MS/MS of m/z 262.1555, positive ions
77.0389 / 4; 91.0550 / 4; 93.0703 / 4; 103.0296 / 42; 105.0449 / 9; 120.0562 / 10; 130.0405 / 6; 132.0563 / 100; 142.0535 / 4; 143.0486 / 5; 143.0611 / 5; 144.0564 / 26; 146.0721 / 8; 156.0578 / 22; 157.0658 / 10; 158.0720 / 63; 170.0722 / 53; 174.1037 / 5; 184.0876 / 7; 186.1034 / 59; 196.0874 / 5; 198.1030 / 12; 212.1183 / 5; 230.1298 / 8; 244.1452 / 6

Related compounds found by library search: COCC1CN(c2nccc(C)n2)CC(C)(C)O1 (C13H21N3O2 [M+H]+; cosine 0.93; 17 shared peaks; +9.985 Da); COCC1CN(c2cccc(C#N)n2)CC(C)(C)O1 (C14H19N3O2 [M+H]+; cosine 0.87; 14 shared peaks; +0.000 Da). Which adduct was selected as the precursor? [M+H]+. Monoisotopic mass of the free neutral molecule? 261.1477. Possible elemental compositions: C14H19N3O2 (+1.9 ppm), C9H20ClN7 (+5.2 ppm), C9H19F4N3O (+6.9 ppm); 8 CHNOPSFCl formulas within 10 ppm. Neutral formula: C14H19N3O2. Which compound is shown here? 2-[6-(methoxymethyl)-2,2-dimethylmorpholin-4-yl]pyridine-4-carbonitrile. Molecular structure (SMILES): COCC1CN(c2cc(C#N)ccn2)CC(C)(C)O1. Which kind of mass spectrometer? Bruker timsTOF Pro 2. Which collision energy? 40 eV. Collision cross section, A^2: 159.8.
